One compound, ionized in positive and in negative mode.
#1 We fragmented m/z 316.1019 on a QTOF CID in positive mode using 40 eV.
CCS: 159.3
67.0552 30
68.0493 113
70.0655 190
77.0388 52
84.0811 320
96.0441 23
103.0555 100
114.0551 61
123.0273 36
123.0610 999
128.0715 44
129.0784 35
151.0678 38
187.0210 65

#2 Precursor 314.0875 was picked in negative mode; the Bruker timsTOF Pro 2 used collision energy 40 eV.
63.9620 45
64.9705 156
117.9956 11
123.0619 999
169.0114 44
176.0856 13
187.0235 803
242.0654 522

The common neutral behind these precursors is 315.0946 from 316.1019 as [M+H]+, 315.0948 from 314.0875 as [M-H]-.
1. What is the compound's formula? C14H18FNO4S
2. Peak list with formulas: from the [M-H]- precursor, 242.0654 C11H13FNO2S-, 187.0235 C8H8FO2S-, 123.0619 C8H8F-, 64.9705 HO2S-, 63.9620 O2S-
3. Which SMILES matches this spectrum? Cc1cc(F)cc(C)c1S(=O)(=O)N(CCC(=O)O)C1CC1
